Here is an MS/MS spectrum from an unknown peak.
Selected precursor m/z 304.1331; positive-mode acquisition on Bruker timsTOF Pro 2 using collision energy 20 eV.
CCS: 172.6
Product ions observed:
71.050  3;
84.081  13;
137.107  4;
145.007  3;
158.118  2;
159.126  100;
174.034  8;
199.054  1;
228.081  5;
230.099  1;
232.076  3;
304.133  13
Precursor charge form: [M+H]+. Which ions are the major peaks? 232.076 C8H14N3O3S+, 228.081 C9H14N3O2S+, 174.034 C5H8N3O2S+, 159.126 C8H17NO2+, 84.081 C5H10N+. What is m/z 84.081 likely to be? C5H10N+. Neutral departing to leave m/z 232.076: C4H8O. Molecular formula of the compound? C12H21N3O4S. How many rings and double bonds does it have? 4. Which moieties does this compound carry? methoxy, sulfonamide, morpholine, pyrazole. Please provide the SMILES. COCC1CN(S(=O)(=O)c2ccnn2C)CC(C)(C)O1.
